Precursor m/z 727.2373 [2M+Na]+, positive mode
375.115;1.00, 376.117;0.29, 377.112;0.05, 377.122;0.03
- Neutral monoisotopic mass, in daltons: 352.1245
- What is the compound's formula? C20H20N2O2S
- Instrument: Bruker timsTOF Pro 2
- CE: 60 eV
- CCS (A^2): 263.9
